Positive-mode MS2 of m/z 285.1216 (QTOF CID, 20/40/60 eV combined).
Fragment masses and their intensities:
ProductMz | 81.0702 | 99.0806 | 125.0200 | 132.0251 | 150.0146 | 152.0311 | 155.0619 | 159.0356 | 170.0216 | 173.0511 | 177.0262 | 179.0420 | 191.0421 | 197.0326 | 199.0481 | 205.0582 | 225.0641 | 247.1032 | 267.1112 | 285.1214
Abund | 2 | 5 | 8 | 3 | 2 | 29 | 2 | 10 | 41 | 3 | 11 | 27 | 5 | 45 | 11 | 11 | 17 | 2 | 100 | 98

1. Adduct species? [M+H]+
2. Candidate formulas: C14H15F3N2O (+2.4 ppm), C12H12N8O (+3.2 ppm), C9H18F2N4O2S (+8.7 ppm), C11H24O4S2 (+9.6 ppm); 32 CHNOPSFCl formulas within 10 ppm
3. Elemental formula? C14H15F3N2O
4. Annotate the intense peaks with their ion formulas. 267.1112 C14H14F3N2+, 197.0326 C9H4F3N2+, 179.0420 C9H5F2N2+, 170.0216 C8H3F3N+, 152.0311 C8H4F2N+
5. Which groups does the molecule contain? alcohol; aniline nitrogen; nitrile; benzene ring; piperidine; trifluoromethyl
6. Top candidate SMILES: CC1CCN(c2cc(C#N)ccc2C(F)(F)F)CC1O
7. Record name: 3-(3-hydroxy-4-methylpiperidin-1-yl)-4-(trifluoromethyl)benzonitrile
